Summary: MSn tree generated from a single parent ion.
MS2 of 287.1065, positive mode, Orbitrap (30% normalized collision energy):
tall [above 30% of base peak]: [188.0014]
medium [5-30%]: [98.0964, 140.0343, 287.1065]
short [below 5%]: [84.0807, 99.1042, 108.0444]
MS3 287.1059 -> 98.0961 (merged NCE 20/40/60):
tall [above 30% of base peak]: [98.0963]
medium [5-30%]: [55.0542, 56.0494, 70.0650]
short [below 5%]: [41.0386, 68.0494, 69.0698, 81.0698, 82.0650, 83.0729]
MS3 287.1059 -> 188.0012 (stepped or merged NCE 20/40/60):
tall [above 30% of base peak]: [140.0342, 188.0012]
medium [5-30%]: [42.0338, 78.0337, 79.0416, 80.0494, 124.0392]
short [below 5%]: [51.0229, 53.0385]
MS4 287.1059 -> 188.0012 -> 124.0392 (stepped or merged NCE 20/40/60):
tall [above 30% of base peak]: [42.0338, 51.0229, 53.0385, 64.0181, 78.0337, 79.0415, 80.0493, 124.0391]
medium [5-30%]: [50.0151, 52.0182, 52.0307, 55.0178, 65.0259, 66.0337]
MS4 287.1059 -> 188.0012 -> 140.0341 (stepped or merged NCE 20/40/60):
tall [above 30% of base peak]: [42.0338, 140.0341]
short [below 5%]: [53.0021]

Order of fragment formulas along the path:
C12H19N2O4S+ -(C6H7NO4S)-> C6H12N+
C12H19N2O4S+ -(C6H13N)-> C6H6NO4S+ -(O2S)-> C6H6NO2+
C12H19N2O4S+ -(C6H13N)-> C6H6NO4S+ -(OS)-> C6H6NO3+
What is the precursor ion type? [M+H]+. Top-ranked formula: C12H18N2O4S. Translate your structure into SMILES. c1(S(=O)(=O)N2CCCC(C)C2)cc(C(=O)O)n(C)c1. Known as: 1-METHYL-4-[(3-METHYLPIPERIDIN-1-YL)SULFONYL]-1H-PYRROLE-2-CARBOXYLIC ACID.
